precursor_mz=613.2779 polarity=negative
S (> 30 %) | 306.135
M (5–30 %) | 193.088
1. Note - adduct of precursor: [2M-H]-
2. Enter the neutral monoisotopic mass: 307.1420
3. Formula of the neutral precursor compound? C16H21NO5
4. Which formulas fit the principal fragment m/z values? 306.135 C16H20NO5-
5. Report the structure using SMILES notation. CCOc1ccc(CCC(=O)N2CCOCC2C(=O)O)cc1
6. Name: 4-[3-(4-ethoxyphenyl)propanoyl]morpholine-3-carboxylic acid
7. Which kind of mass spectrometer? Bruker timsTOF Pro 2
8. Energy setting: 20 eV
9. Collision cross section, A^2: 237.1
